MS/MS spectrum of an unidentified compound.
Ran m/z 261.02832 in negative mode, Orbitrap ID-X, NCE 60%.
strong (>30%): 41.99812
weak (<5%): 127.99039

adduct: [M-H]-
formula: C9H11ClN2O5
smiles: O=c1[nH]c(=O)n(C2CC(O)C(CO)O2)cc1Cl
name: 5-Chloro-2'-deoxyuridine
